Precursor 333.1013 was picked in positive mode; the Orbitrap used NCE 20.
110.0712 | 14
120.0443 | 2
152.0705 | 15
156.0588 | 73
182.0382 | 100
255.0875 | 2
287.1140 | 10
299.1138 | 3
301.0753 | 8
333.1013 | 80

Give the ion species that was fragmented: [M+H]+. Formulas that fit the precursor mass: C15H16N4O3S (-0.9 ppm), C14H24Cl2F2S (-1.1 ppm), C10H19F3N4OS2 (-3.7 ppm), C12H22F2O4S2 (+3.8 ppm); 38 CHNOPSFCl formulas within 5 ppm. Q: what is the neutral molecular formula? C15H16N4O3S. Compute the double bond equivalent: 10. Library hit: methyl 4-{[(2-methyl-2,6-dihydro-4H-thieno[3,4-c]pyrazol-3-yl)carbamoyl]amino}benzoate. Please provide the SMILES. COC(=O)c1ccc(NC(=O)Nc2c3c(nn2C)CSC3)cc1.
